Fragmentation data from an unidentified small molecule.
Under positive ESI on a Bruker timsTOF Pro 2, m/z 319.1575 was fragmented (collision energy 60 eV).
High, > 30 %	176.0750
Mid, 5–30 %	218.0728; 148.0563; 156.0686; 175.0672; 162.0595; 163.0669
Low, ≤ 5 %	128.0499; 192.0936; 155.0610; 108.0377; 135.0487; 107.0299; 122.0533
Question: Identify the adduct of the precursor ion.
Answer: [M+H]+
Question: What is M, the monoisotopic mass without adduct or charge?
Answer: 318.1492
Question: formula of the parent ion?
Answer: C16H20FN4O2+
Question: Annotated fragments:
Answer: 218.0728 C11H9FN3O+; 192.0936 C10H11FN3+; 176.0750 C10H9FN2+; 175.0672 C10H8FN2+; 163.0669 C9H8FN2+; 162.0595 C9H7FN2+; 156.0686 C10H8N2+; 128.0499 C9H6N+
Question: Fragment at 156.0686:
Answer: C10H8N2+
Question: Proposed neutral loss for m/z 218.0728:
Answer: C5H11NO
Question: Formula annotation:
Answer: C16H19FN4O2
Question: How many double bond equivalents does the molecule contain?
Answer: 9
Question: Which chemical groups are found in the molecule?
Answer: urea, benzene ring, imidazole, aryl fluoride
Question: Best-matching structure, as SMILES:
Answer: CC1(NC(=O)NCc2ccc(-n3ccnc3)c(F)c2)CCOC1
